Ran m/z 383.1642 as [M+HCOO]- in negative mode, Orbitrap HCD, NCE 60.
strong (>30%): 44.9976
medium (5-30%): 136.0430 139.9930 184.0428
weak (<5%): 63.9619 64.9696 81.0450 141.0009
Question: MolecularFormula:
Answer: C17H26N2O3S
Question: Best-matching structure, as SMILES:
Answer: CCN(CC)S(=O)(=O)c1ccc(C(=O)NC2CCCCC2)cc1
Question: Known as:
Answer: N-cyclohexyl-4-(diethylsulfamoyl)benzamide
